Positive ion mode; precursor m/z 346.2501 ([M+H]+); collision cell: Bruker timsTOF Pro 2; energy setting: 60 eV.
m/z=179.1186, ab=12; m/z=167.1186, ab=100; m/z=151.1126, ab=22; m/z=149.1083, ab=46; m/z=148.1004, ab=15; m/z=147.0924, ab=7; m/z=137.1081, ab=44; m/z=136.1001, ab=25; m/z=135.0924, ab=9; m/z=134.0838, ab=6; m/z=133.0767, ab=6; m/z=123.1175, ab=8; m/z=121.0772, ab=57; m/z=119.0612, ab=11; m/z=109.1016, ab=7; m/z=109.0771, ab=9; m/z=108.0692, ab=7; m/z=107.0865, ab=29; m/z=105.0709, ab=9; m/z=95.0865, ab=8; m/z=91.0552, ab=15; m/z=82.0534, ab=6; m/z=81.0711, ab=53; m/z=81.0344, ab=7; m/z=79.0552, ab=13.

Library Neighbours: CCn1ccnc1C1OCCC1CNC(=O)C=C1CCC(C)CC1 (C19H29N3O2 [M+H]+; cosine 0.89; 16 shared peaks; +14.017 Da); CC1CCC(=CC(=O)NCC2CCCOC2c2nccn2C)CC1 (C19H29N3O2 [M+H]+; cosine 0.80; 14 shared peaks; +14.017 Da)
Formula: C20H31N3O2
Smiles: CCn1ccnc1C1OCCC1CNC(=O)C=C1CCC(C)(C)CC1
